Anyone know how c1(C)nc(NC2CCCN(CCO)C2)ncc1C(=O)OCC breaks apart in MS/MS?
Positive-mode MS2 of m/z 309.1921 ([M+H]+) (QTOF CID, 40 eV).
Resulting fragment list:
tall: 128.1075, 220.1086
medium: 84.0816, 100.0765, 202.0981, 248.1400
short: 74.0609, 82.0660, 110.0972, 166.0621, 174.1033, 192.0773
CCS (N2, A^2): 176.4
